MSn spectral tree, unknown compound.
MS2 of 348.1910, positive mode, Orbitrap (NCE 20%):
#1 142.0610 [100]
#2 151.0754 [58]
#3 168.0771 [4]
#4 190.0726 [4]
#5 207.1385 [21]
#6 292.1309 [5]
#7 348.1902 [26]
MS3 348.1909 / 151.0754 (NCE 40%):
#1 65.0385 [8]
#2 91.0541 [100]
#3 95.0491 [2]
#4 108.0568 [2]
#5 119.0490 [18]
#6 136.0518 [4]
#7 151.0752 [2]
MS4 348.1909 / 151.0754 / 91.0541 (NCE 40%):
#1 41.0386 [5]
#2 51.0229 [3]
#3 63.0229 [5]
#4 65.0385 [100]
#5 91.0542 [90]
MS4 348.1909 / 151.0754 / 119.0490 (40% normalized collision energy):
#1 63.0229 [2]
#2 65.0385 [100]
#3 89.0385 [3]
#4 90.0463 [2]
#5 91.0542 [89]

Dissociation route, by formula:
C18H26N3O4+, minus C9H15N3O2 gives C9H11O2+, minus C2H4O2 gives C7H7+
C18H26N3O4+, minus C9H15N3O2 gives C9H11O2+, minus CH4O gives C8H7O+
adduct: [M+H]+
formula: C18H25N3O4
smiles: CCCCOc1ccc(C(C)NC(=O)c2cc(=O)[nH]n2C)cc1OC
